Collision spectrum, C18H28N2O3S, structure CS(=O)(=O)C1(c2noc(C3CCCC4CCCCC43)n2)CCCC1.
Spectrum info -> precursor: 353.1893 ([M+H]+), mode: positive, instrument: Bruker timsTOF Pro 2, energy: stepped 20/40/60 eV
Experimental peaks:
strong (>30%): 81.0702 [C6H9+] 273.1967 [C17H25N2O+] 353.1899 [C18H29N2O3S+]
medium (5-30%): 67.0546 [C5H7+] 95.0858 [C7H11+] 109.0765 [C6H9N2+] 137.1329 [C10H17+]
weak (<5%): 79.0546 [C6H7+]
